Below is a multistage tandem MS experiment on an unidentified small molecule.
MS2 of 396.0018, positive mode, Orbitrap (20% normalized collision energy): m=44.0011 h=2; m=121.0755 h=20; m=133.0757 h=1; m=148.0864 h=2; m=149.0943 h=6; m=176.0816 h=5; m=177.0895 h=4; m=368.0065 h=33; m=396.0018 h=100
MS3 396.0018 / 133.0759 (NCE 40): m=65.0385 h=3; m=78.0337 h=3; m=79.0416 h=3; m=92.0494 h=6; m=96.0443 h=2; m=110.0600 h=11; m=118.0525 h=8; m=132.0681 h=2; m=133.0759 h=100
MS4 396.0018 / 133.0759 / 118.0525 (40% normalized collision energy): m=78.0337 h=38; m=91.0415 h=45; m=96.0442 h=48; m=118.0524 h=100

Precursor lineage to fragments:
C15H15BrN3O3S+, minus C7H6BrNO3S gives C8H9N2+, minus CH3 gives C7H6N2+
adduct	[M+H]+
formula	C15H14BrN3O3S
smiles	O=C1CN(S(=O)(=O)c2ccc(Br)cc2)CCN1c1ccccn1
